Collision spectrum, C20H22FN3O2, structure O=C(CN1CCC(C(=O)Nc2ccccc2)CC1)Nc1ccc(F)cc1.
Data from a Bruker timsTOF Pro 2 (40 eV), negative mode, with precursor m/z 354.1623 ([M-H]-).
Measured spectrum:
(167.0627,100)[C8H8FN2O-] (110.0416,46)[C6H5FN-] (92.0516,40) (174.0928,8)[C11H12NO-] (261.1058,7)[C14H14FN2O2-]
